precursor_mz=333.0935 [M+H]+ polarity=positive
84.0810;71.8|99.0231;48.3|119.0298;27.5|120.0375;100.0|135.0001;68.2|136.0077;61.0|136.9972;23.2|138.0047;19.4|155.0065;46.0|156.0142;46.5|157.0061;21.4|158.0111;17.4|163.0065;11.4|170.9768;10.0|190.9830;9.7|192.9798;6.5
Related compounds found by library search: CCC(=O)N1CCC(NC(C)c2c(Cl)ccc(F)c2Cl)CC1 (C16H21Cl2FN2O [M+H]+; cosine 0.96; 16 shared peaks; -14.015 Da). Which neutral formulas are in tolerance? C15H19Cl2FN2O (+1.1 ppm), C14H8N10O (-6.1 ppm), C16H16N2O4S (+9.5 ppm); 85 CHNOPSFCl formulas within 10 ppm. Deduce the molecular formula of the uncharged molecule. C15H19Cl2FN2O. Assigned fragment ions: 156.0142 C8H6ClF+, 136.0077 C8H5Cl+, 135.0001 C8H4Cl+, 120.0375 C8H5F+, 84.0810 C5H10N+. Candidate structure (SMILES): C(C)(=O)N1CCC(NC(C)c2c(Cl)ccc(F)c2Cl)CC1. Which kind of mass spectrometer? Bruker timsTOF Pro 2. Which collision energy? 60 eV. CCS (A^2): 167.1.
